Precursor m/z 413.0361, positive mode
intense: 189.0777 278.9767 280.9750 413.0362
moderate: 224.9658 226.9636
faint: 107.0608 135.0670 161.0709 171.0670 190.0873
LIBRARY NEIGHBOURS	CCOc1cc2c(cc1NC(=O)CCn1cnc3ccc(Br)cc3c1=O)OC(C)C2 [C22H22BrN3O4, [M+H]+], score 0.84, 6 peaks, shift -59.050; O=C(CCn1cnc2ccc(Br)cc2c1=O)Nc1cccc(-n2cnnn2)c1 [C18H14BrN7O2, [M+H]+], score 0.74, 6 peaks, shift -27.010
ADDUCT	[M+H]+
FORMULA	C17H13BrN6O2
PRECURSOR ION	C17H14BrN6O2+
SMILES	n1cn(CCC(=O)Nc2ccc3[nH]nnc3c2)c(=O)c2cc(Br)ccc12
INSTRUMENT	Bruker timsTOF Pro 2
COLLISION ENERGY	20 eV
CCS	194.9
